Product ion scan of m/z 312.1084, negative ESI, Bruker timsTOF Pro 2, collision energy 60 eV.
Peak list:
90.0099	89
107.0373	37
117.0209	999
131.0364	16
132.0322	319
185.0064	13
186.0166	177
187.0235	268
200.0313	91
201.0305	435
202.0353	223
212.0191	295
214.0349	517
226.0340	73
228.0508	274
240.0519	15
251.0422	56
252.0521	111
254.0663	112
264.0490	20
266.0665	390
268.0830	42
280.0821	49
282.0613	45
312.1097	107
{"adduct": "[M-H]-", "neutral_mass": "313.1150", "precursor_ion": "C13H13F3N5O-", "fragments": "266.0665 C11H7F3N5-, 254.0663 C10H7F3N5-, 228.0508 C8H5F3N5-, 214.0349 C7H3F3N5-, 212.0191 C7HF3N5-, 202.0353 C6H3F3N5-, 187.0235 C6H2F3N4-, 117.0209 C5HN4-", "formula": "C13H14F3N5O", "rdbe": "8", "groups": "aniline nitrogen; pyrrolidine; imidazole; pyrimidine; trifluoromethyl", "smiles": "n1c(C(F)(F)F)nc2[nH]cnc2c1N1CCC2(CCOC2)C1"}
